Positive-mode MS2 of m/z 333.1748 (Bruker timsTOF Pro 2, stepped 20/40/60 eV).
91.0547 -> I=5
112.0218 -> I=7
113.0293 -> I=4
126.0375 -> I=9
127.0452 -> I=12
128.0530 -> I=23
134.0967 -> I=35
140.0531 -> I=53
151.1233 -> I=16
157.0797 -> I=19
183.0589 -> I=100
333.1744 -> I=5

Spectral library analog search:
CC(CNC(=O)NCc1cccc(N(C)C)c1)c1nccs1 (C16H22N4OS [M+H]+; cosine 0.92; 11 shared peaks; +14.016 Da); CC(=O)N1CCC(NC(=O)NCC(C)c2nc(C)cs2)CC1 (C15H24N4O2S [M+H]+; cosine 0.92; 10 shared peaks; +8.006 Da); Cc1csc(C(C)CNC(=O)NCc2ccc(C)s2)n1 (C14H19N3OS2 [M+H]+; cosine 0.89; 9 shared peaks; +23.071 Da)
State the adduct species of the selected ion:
[M+H]+
Formula:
C17H24N4OS
Note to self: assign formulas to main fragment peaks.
183.0589 C8H11N2OS+; 157.0797 C7H13N2S+; 140.0531 C7H10NS+; 134.0967 C9H12N+; 128.0530 C6H10NS+
Diagnostic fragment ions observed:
91.0547 = benzyl/tropylium
What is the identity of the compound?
1-{[3-(dimethylamino)phenyl]methyl}-3-[2-(4-methyl-1,3-thiazol-2-yl)propyl]urea
Annotation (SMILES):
Cc1csc(C(C)CNC(=O)NCc2cccc(N(C)C)c2)n1
